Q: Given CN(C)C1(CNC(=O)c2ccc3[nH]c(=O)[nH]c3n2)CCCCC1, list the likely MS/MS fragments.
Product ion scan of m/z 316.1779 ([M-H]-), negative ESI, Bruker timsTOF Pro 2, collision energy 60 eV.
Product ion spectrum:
89.016:13 90.023:21 105.033:3 107.025:6 133.028:100 147.045:38 189.041:21[C8H5N4O2-] 190.049:2[C8H6N4O2-] 271.123:2
Ion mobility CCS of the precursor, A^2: 185.5
